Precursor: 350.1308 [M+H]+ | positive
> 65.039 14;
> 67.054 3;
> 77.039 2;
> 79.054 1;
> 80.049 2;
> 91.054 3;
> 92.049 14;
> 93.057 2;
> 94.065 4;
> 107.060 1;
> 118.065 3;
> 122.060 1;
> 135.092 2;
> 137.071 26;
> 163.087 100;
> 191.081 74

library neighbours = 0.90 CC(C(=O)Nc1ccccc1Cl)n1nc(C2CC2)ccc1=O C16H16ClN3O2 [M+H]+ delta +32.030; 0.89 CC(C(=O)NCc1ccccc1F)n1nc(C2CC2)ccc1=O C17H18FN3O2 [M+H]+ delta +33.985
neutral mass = 349.1238
formula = C17H17F2N3O3
groups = amide; benzene ring
smiles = CC(C(=O)Nc1cccc(OC(F)F)c1)n1nc2c(cc1=O)CCC2
instrument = Orbitrap ID-X, MSn scans merged into one pseudo-MS2
collision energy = merged NCE 15/20/40/60
